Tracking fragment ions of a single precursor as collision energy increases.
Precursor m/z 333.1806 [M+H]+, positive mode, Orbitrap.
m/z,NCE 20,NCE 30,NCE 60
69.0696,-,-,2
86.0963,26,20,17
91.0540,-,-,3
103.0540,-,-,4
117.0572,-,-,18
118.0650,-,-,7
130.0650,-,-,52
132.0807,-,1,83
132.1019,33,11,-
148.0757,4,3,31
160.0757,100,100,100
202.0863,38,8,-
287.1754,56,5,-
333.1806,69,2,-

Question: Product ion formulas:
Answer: 287.1754 C17H23N2O2+; 202.0863 C12H12NO2+; 160.0757 C10H10NO+; 148.0757 C9H10NO+; 132.1019 C6H14NO2+; 132.0807 C9H10N+; 130.0650 C9H8N+; 117.0572 C8H7N+
Question: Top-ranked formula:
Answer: C18H24N2O4
Question: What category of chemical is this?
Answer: Organic acids and derivatives > Carboxylic acids and derivatives > Amino acids, peptides, and analogues
Question: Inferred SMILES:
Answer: COc1cccc2ccn(CCC(=O)NC(CC(C)C)C(=O)O)c12
